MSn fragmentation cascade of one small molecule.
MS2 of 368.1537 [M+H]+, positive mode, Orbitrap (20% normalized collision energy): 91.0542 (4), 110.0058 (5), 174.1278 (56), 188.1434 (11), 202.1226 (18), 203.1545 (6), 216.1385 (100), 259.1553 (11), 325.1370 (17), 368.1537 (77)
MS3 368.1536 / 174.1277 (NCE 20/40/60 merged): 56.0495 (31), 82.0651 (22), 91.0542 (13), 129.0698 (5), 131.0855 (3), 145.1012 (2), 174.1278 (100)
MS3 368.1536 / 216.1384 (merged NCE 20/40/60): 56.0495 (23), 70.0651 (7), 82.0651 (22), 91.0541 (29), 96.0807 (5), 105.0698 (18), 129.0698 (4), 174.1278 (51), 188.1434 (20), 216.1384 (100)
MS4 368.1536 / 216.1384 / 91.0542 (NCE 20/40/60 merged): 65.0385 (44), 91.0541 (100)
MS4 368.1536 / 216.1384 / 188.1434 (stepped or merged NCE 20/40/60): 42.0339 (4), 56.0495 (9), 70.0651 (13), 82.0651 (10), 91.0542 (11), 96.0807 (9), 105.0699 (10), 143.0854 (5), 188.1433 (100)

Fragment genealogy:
C19H22N5OS+, minus C7H6N4OS gives C12H16N+
C19H22N5OS+, minus C5H4N4S gives C14H18NO+, minus C7H11NO gives C7H7+
C19H22N5OS+, minus C5H4N4S gives C14H18NO+, minus CO gives C13H18N+
formula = C19H21N5OS
smiles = O=C(Cn1nnnc1-c1ccsc1)N1CCC(Cc2ccccc2)CC1
